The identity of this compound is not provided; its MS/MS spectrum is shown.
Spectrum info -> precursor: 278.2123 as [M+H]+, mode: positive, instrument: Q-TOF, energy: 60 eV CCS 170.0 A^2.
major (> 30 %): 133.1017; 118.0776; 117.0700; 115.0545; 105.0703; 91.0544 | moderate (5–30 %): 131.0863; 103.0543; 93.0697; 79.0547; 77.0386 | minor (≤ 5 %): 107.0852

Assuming [M+H]+, what neutral mass results? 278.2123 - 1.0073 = 277.2050 Da.
6 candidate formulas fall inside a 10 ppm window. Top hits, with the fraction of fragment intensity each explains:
C10H27N7S +0.6 ppm, 0%
C14H28FNO3 -1.1 ppm, 0%
C17H27NO2 +3.0 ppm, 93%
C12H28ClN5 +6.1 ppm, 0%
C10H24FN7O +8.6 ppm, 7%
The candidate C17H27NO2 wins on explained fragment intensity; error +3.0 ppm, RDBE 5.
So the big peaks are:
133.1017 C10H13+, loss of C7H15NO2
118.0776 C9H10+, loss of C8H18NO2
117.0700 C9H9+, loss of C8H19NO2
115.0545 C9H7+, loss of C8H21NO2
105.0703 C8H9+, loss of C9H19NO2
91.0544 C7H7+, loss of C10H21NO2; benzyl/tropylium
77.0386 C6H5+, loss of C11H23NO2; phenyl
Confirmed: Cc1cc(C)c(CNCC2(CO)CCOCC2)c(C)c1 (C17H27NO2).
